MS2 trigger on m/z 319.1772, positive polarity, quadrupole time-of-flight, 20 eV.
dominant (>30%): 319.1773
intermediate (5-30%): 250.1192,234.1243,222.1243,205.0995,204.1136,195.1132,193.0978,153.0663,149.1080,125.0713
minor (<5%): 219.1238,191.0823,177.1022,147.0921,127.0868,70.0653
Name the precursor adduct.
[M+H]+
Molecular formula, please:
C16H22N4O3
Predicted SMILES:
Cn1nccc1C1OCCCC1C(=O)N1CC(=O)N(C2CC2)C1
Library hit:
3-cyclopropyl-1-[(2R,3R)-2-(1-methyl-1H-pyrazol-5-yl)oxane-3-carbonyl]imidazolidin-4-one
